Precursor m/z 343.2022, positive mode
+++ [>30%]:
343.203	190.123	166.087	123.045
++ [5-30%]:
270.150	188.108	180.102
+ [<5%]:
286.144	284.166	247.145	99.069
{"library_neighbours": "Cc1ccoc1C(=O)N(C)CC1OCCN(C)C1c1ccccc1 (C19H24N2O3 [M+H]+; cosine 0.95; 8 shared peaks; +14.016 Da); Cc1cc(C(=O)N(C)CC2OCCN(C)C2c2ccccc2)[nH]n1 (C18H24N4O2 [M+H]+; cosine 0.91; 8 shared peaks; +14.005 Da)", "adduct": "[M+H]+", "neutral_mass": "342.1943", "candidate_formulas": "C20H26N2O3 (+1.7 ppm), C15H26F4N2O2 (+5.5 ppm), C18H23FN6 (-5.6 ppm), C20H26F4 (-6.3 ppm); 38 CHNOPSFCl formulas within 10 ppm", "formula": "C20H26N2O3", "fragments": "270.150 C17H20NO2+; 190.123 C12H16NO+; 188.108 C12H14NO+; 166.087 C9H12NO2+; 123.045 C7H7O2+", "smiles": "o1c(CC)ccc1C(=O)N(C)CC1OCCN(C)C1c1ccccc1", "instrument": "Bruker timsTOF Pro 2", "collision_energy": "20 eV", "ccs": "186.0"}
